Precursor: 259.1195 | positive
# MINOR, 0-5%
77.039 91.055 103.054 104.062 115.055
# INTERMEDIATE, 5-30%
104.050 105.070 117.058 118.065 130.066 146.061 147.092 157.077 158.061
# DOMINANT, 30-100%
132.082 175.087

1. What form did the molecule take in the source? [M+H]+
2. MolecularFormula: C13H14N4O2
3. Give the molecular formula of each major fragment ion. 175.087 C10H11N2O+; 157.077 C10H9N2+; 146.061 C9H8NO+; 132.082 C9H10N+; 130.066 C9H8N+
4. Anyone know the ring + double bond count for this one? 9
5. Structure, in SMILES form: Cc1noc(CNc2ccc3c(c2)C(=O)NCC3)n1
6. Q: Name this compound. 7-{[(3-methyl-1,2,4-oxadiazol-5-yl)methyl]amino}-1,2,3,4-tetrahydroisoquinolin-1-one
7. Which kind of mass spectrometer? Bruker timsTOF Pro 2
8. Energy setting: 40 eV
9. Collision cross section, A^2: 155.5
